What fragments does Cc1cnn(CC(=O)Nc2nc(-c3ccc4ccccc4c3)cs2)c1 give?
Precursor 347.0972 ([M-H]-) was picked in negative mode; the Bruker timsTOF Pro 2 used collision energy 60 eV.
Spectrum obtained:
Abundant (>30%): m/z 163.062; 183.027; 223.034 [C13H7N2S-]
Less abundant (5-30%): m/z 81.045 [C4H5N2-]; 121.040 [C6H5N2O-]; 191.061; 208.023 [C13H6NS-]
Low abundance (<5%): m/z 166.067; 193.076; 197.029
